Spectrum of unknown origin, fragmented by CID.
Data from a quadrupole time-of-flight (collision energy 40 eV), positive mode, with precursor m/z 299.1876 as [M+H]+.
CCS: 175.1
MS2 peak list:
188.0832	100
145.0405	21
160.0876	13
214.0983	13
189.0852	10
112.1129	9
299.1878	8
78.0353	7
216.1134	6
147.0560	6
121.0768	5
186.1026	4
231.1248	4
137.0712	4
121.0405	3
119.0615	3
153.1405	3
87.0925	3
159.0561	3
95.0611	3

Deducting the [M+H]+ adduct from the precursor gives 299.1876 - 1.0073 = 298.1803 Da.
Only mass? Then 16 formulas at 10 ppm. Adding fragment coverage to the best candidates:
C9H24ClFN8 +2.3 ppm, 78%
C17H22N4O +3.2 ppm, 96%
C10H19FN10 +8.4 ppm, 85%
The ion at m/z 145.0405 discriminates the candidates: C17H22N4O gives C8H5N2O+, while C10H19FN10 offers no subformula.
Best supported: C17H22N4O, mass error +3.2 ppm, RDBE 9.
The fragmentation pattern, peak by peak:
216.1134 C12H14N3O+, loss of C5H9N
214.0983 C12H12N3O+, loss of C5H11N
188.0832 C10H10N3O+, loss of C7H13N
186.1026 C11H12N3+, loss of C6H11NO
160.0876 C9H10N3+, loss of C8H13NO
147.0560 C8H7N2O+, loss of C9H16N2
145.0405 C8H5N2O+, loss of C9H18N2
112.1129 C7H14N+, loss of C10H9N3O
78.0353 C5H4N+, loss of C12H19N3O
Candidate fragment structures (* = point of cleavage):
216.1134 *CCN(CC*)c1cc(=O)n2ccccc2n1
214.0983 *CCN(CC*)c1cc(=O)n2ccccc2n1
147.0560 *c1cc(=O)n2ccccc2n1
145.0405 *c1cc(=O)n2ccccc2n1
Conclusion: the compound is O=c1cc(N2CCN(C3CCCC3)CC2)nc2ccccn12, formula C17H22N4O.
